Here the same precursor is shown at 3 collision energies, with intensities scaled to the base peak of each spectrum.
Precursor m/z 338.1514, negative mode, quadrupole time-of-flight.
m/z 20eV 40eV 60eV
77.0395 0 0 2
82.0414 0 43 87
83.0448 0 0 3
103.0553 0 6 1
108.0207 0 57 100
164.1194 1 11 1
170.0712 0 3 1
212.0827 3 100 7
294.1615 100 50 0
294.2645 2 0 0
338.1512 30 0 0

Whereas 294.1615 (C18H20N3O-) is the most intense fragment under gentle conditions, 108.0207 (C4H2N3O-) prevails under harsh ones.
Question: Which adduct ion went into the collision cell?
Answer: [M-H]-
Question: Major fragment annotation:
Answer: 294.1615 C18H20N3O-; 212.0827 C12H10N3O-; 164.1194 C9H14N3-; 108.0207 C4H2N3O-; 82.0414 C3H4N3-
Question: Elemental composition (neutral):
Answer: C19H21N3O3
Question: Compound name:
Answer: N-(1-cyclohexyl-1H-pyrazol-5-yl)-1-oxo-3,4-dihydro-1H-2-benzopyran-3-carboxamide
Question: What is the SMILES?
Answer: O=C1OC(C(=O)Nc2ccnn2C2CCCCC2)Cc2ccccc21
